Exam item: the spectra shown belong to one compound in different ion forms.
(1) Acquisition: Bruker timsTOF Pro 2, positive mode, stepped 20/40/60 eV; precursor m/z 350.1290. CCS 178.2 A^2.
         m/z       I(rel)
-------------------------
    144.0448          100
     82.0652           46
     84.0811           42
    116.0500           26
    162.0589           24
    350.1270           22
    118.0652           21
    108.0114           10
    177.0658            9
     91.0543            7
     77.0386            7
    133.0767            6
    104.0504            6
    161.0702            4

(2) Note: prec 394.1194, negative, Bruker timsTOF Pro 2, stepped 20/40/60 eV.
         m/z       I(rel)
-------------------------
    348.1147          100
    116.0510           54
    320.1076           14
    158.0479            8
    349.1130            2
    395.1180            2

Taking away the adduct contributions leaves 349.1217 from 350.1290 as [M+H]+; 349.1212 from 394.1194 as [M+HCOO]-.
Formula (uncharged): C15H19N5O3S. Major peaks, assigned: from the [M+H]+ precursor, 162.0589 C6H12NO2S+; 108.0114 C2H6NO2S+; 84.0811 C5H10N+; 82.0652 C5H8N+; 77.0386 C6H5+. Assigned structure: CS(=O)(=O)N1CCC(NC(=O)c2cn(-c3ccccc3)nn2)CC1.
